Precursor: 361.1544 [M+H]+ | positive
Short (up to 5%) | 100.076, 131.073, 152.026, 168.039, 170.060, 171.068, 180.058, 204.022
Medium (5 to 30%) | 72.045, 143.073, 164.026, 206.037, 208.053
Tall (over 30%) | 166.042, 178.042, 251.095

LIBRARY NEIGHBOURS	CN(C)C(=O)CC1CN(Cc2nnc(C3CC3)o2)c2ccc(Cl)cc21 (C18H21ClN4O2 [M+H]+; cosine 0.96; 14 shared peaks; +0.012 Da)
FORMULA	C17H21ClN6O
SMILES	CN(C)C(=O)CC1CN(Cc2nnnn2C2CC2)c2ccc(Cl)cc21
INSTRUMENT	Bruker timsTOF Pro 2
COLLISION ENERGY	40 eV
CCS	181.2
